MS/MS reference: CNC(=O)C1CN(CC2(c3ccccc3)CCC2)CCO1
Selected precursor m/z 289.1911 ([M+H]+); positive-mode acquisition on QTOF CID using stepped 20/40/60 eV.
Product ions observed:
<peaks>
289.192|37% C17H25N2O2+
145.099|38% C11H13+
117.071|3% C9H9+
91.055|100% C7H7+
86.060|10% C4H8NO+
67.055|3% C5H7+
65.039|3% C5H5+
</peaks>
CCS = 167.9
